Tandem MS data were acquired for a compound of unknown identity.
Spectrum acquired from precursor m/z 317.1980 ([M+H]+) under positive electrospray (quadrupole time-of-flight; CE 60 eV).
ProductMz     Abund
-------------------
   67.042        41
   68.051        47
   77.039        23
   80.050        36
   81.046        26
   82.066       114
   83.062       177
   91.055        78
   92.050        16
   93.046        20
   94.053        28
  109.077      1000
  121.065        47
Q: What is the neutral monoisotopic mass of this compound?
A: 316.1899
Q: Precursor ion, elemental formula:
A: C17H25N4O2+
Q: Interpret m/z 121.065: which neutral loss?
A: C9H16N4O
Q: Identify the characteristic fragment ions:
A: 77.039 = phenyl
Q: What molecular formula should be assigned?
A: C17H24N4O2
Q: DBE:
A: 8
Q: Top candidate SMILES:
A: Cc1ccc(OCC(C)NC(=O)NC(C)c2cnn(C)c2)cc1
